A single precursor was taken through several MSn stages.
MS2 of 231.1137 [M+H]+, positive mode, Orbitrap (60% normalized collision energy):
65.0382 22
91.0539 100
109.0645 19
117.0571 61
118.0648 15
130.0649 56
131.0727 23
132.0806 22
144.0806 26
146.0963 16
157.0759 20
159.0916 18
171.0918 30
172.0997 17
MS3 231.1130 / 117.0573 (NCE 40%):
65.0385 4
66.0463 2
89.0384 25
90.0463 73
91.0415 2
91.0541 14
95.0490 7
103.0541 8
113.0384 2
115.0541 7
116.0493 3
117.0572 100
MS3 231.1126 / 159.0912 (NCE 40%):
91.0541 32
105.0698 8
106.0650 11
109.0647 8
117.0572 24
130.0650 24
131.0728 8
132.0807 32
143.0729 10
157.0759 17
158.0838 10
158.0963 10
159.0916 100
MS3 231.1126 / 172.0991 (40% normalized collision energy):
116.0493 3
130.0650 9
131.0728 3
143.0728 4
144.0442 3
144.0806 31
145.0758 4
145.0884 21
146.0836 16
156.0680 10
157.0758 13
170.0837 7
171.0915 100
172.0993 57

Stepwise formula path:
C13H15N2O2+, minus C3H4O2 gives C10H11N2+
C13H15N2O2+, minus C2H3O2 gives C11H12N2+
formula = C13H14N2O2
smiles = CCc1c(C(=O)O)cnn1-c1ccc(C)cc1
